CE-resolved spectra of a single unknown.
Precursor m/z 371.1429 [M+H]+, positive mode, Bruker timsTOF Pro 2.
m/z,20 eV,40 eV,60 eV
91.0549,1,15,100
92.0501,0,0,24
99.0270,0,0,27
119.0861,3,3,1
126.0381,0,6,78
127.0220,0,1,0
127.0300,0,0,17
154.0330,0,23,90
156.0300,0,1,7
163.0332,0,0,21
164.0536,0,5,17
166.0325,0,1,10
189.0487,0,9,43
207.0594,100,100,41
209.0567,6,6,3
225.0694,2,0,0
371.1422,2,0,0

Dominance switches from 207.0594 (C10H11N2OS+) to 91.0549 (C7H7+) across the collision energy range.
Identify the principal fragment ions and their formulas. 207.0594 C10H11N2OS+, 189.0487 C10H9N2S+, 163.0332 C8H7N2S+, 91.0549 C7H7+. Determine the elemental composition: C20H22N2O3S. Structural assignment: CCC(C(=O)OC(C)c1nc2sc(C)c(C)c2c(=O)[nH]1)c1ccccc1.
